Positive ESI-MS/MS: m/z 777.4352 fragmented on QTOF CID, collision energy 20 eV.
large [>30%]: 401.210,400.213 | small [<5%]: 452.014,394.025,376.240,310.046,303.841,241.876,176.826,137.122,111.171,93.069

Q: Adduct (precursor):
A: [2M+Na]+
Q: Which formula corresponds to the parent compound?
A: C22H27N5O
Q: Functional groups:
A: amide, tertiary amine, benzene ring
Q: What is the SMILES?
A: CC(CNC(=O)c1cccc(CN(C)Cc2ccccc2)c1)c1nncn1C
Q: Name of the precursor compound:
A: 3-{[benzyl(methyl)amino]methyl}-N-[2-(4-methyl-4H-1,2,4-triazol-3-yl)propyl]benzamide
